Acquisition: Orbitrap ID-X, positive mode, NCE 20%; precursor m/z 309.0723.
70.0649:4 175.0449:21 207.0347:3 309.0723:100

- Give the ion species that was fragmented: [M+H]+
- So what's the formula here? C14H16N2O2S2
- Total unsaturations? 8
- Functional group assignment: sulfonamide; benzene ring; thiazole
- Resolved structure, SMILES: Cc1csc(-c2ccc(S(=O)(=O)NC3(C)CC3)cc2)n1
